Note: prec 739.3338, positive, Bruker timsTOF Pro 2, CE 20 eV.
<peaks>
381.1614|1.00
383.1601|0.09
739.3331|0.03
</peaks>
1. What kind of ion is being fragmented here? [2M+Na]+
2. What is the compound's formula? C20H26N2O2S
